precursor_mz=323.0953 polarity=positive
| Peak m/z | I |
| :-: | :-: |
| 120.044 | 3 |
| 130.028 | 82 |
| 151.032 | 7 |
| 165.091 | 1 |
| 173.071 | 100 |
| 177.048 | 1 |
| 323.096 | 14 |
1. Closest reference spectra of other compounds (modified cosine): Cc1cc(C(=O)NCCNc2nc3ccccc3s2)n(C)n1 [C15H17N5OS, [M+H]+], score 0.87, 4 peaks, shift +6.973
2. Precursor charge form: [M+H-H2O]+
3. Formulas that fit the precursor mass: C12H17ClN8S (+0.1 ppm), C19H17ClN2O2 (+2.2 ppm), C10H18F5N2O3P (+3.1 ppm), C18H22Cl2O2 (-3.2 ppm), C13H19ClF2N2O4 (-4.6 ppm); 45 CHNOPSFCl formulas within 5 ppm
4. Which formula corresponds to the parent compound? C19H17ClN2O2
5. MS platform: Orbitrap ID-X
6. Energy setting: merged NCE 20/30/60
